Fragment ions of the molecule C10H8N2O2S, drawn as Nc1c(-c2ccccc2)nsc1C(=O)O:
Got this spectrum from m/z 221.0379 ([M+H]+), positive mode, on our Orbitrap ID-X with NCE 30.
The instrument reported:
221.039 7
203.027 100
177.048 63
160.022 89
144.068 85
143.060 14
134.060 6
133.076 6
117.057 12
116.050 17
71.990 10
